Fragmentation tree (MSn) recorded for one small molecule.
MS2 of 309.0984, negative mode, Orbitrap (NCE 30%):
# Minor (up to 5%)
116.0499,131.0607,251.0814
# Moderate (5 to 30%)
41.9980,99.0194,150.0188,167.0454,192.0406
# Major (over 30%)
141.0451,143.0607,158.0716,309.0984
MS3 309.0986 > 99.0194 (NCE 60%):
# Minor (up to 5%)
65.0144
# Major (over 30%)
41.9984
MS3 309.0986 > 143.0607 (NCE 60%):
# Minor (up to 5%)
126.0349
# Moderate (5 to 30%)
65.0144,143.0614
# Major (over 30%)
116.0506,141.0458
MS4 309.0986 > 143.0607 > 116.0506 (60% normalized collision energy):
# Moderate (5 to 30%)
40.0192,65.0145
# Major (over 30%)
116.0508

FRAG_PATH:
C16H13N4O3- -(C13H10N2O)-> C3H3N2O2-
C16H13N4O3- -(C7H6N2O3)-> C9H7N2- -(CHN)-> C8H6N-
Q: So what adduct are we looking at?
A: [M-H]-
Q: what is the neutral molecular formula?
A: C16H14N4O3
Q: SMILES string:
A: O=C(NCC(=O)NN=Cc1c[nH]c2ccccc12)c1ccco1
